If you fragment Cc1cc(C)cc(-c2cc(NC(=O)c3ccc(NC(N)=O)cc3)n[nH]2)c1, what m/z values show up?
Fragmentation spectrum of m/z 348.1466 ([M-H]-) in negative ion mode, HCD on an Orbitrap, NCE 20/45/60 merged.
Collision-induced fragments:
41.998:0.08 [CNO-]
92.050:0.16 [C6H6N-]
129.071:0.05
186.103:0.23 [C11H12N3-]
212.083:0.97 [C12H10N3O-]
287.129:0.04 [C18H15N4-]
305.140:0.41 [C18H17N4O-]
348.146:1.00 [C19H18N5O2-]
